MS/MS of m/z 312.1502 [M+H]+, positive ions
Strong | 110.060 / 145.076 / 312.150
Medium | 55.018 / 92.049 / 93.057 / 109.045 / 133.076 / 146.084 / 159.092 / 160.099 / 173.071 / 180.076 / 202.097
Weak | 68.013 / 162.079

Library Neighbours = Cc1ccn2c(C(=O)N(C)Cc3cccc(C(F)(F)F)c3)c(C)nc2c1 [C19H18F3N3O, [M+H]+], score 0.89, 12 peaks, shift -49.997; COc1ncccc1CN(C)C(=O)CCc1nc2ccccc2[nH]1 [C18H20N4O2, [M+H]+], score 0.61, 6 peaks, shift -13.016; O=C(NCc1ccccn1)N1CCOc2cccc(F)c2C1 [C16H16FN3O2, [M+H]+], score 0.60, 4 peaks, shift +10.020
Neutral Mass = 311.1434
Candidate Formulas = C18H18FN3O (-1.5 ppm), C21H17N3 (+2.2 ppm), C13H18F5N3 (+2.7 ppm), C11H15F2N9 (+3.5 ppm), C13H21N5O2S (+4.3 ppm); 15 CHNOPSFCl formulas within 5 ppm
Formula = C18H18FN3O
Precursor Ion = C18H19FN3O+
Fragments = 173.071 C10H9N2O+; 146.084 C9H10N2+; 145.076 C9H9N2+
Smiles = Cc1ccc2nc(C)c(C(=O)N(C)Cc3ccc(F)cc3)n2c1
Instrument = Orbitrap ID-X
Collision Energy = merged NCE 20/45/60
